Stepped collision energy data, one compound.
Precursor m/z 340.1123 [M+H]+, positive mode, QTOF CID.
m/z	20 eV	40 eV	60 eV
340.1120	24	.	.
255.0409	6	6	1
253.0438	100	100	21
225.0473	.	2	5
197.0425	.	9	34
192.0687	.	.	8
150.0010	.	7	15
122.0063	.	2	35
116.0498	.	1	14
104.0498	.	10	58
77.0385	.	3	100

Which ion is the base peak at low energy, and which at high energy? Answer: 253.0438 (C14H9N2OS+) and 77.0385 (C6H5+), respectively.
Suggest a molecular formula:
C18H17N3O2S
2D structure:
c1ccc(-c2nn(-c3ccccc3)cc2C(=O)N2CCOCC2)s1
